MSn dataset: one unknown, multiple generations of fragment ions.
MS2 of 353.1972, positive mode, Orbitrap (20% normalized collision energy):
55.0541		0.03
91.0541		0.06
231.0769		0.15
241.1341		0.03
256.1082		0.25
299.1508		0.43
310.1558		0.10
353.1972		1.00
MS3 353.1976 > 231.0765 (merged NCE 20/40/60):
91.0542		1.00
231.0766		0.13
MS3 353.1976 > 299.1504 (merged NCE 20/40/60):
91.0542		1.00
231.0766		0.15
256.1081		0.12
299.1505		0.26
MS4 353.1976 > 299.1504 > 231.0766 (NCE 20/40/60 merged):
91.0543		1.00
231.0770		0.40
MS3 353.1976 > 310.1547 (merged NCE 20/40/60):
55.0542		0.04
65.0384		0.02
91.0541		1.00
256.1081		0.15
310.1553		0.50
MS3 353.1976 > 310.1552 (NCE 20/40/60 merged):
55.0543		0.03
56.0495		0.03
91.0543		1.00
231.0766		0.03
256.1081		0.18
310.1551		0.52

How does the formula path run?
C20H25N4O2+ -(C4H6)-> C16H19N4O2+
C20H25N4O2+ -(C2H5N)-> C18H20N3O2+
C20H25N4O2+ -(C2H5N)-> C18H20N3O2+
- Which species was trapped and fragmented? [M+H]+
- What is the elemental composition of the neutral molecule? C20H24N4O2
- Can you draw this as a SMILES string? O=C(c1cnc(OCc2ccccc2)cn1)N1CCN(CC2CC2)CC1
